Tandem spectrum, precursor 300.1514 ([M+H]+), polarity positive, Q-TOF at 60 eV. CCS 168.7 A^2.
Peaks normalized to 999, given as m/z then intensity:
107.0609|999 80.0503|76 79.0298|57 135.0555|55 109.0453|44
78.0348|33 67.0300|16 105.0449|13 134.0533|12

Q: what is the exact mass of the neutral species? 299.1434
Elemental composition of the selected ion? C17H19FN3O+
Determine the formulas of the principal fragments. 135.0555 C7H7N2O+; 109.0453 C7H6F+; 107.0609 C6H7N2+
Calculated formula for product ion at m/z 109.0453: C7H6F+
Q: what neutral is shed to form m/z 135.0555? C10H12FN
Structurally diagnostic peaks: 109.0453 = fluorobenzyl
Assigned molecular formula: C17H18FN3O
Unsaturation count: 10
Can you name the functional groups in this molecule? amide, benzene ring, pyrrolidine, pyrimidine, aryl fluoride
SMILES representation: O=C(CCc1ncccn1)N1CCCC1c1cccc(F)c1
